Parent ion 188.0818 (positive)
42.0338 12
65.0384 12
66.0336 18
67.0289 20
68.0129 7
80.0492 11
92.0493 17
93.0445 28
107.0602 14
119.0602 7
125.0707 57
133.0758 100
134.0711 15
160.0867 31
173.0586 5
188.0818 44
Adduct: [M+H-H2O]+
Neutral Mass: 205.0851
Candidate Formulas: C10H11N3O2 (-0.2 ppm), C5H12ClN7 (+4.0 ppm)
Formula: C10H11N3O2
Fragments: 173.0586 C9H7N3O+, 160.0867 C9H10N3+, 134.0711 C7H8N3+
Smiles: Cc1cc(C)n2nc(C)c(C(=O)O)c2n1
Instrument: Orbitrap ID-X
Collision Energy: NCE 45
